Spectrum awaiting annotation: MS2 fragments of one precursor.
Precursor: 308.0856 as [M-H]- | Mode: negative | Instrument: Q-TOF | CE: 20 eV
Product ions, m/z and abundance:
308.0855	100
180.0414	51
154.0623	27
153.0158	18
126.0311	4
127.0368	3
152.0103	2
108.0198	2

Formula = C14H13F2N3O3
Smiles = Fc1cc(CC(=O)Nc2cc(C(=O)OCC)n[nH]2)ccc1F
